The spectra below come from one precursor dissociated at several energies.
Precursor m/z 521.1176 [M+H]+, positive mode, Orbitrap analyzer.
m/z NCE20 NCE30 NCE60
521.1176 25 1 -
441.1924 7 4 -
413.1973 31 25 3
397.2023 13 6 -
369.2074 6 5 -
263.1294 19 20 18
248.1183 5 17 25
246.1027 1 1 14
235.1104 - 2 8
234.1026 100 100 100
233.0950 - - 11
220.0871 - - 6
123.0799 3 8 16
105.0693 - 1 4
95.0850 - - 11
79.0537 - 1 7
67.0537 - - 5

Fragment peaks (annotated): 413.1973 C25H25N4O2+; 397.2023 C25H25N4O+; 263.1294 C16H15N4+; 234.1026 C15H12N3+; 123.0799 C8H11O+; 95.0850 C7H11+. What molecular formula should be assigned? C26H25BrN4O3. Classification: Amino acids, peptides, and analogues. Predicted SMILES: O=C(O)C(Cc1ccc(Nc2nccc3ccncc23)cc1)NC1=C(Br)C(=O)C12CCCCC2. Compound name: Zaurategrast.
